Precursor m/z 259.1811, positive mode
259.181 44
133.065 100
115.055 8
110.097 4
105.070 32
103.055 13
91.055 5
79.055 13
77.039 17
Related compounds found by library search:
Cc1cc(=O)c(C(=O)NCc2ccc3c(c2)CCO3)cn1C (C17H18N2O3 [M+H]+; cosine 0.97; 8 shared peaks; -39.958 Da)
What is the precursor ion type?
[M+H]+
Which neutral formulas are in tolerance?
C16H22N2O (+2.4 ppm), C6H20F2N8O (+3.9 ppm), C15H27ClO (-4.7 ppm), C9H19FN8 (+8.3 ppm); 7 CHNOPSFCl formulas within 10 ppm
What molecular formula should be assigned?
C16H22N2O
Give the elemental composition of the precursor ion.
C16H23N2O+
Label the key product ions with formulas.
133.065 C9H9O+; 105.070 C8H9+; 77.039 C6H5+
2D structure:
CCc1ccccc1C(=O)N1CC2CCC(N)C2C1
MS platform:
Bruker timsTOF Pro 2
CE:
stepped 20/40/60 eV
Collision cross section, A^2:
163.1
